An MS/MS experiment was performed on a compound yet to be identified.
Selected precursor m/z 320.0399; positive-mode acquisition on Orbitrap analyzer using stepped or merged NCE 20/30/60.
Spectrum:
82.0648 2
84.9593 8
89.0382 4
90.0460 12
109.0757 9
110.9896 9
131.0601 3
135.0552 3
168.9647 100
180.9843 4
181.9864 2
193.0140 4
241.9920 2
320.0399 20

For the [M+H]+ case the neutral comes to 320.0399 - 1.0073 = 319.0326 Da.
Elemental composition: C14H14BrN3O, +1.9 ppm, RDBE 9.
The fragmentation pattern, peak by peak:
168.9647 C7H6Br+, loss of C7H9N3O
135.0552 C7H7N2O+, loss of C7H8BrN
109.0757 C6H9N2+, loss of C8H6BrNO
90.0460 C7H6+, loss of C7H9BrN3O
89.0382 C7H5+, loss of C7H10BrN3O
Substructures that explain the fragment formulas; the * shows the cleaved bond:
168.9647 *Cc1ccc(Br)cc1
135.0552 *C(=O)c1ncnc(C)c1C
109.0757 *c1ncnc(C)c1C
90.0460 *Cc1ccc(*)cc1
This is N-[(4-Bromophenyl)methyl]-5,6-dimethylpyrimidine-4-carboxamide (C14H14BrN3O): Cc1ncnc(C(=O)NCc2ccc(Br)cc2)c1C
Caveat: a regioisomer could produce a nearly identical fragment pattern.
